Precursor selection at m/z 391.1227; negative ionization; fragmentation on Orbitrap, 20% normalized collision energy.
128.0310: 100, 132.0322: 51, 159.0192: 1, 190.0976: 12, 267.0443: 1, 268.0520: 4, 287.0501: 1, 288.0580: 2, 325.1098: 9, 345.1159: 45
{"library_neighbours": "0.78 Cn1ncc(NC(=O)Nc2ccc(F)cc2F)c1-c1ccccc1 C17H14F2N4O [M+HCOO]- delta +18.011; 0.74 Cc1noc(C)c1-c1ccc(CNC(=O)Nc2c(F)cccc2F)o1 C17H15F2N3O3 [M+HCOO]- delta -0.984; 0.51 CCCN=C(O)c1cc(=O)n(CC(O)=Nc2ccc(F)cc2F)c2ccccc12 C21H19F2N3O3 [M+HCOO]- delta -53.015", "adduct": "[M+HCOO]-", "formula": "C17H16F2N4O2", "fragments": "345.1159 C17H15F2N4O2-; 325.1098 C17H14FN4O2-", "smiles": "CN(C)Cc1noc2ccc(NC(=O)Nc3c(F)cccc3F)cc12"}
